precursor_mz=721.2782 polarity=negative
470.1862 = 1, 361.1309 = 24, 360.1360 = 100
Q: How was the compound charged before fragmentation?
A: [2M-H]-
Q: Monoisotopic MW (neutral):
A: 361.1426
Q: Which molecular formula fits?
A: C21H19N3O3
Q: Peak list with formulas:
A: 360.1360 C21H18N3O3-
Q: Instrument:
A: Bruker timsTOF Pro 2
Q: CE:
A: 20 eV
Q: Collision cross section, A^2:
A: 280.2
